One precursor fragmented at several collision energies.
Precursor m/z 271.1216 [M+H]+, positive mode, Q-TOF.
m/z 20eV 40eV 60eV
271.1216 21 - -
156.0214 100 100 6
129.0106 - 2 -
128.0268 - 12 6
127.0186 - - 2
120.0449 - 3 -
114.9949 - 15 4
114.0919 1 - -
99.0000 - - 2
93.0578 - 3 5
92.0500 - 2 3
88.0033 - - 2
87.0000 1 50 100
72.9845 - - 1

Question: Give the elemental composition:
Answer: C13H19ClN2O2
Question: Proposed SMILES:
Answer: Clc1cc(CN2CCC(O)CC2C)cnc1OC
Question: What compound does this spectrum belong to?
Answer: rac-(2R,4R)-1-[(5-chloro-6-methoxypyridin-3-yl)methyl]-2-methylpiperidin-4-ol
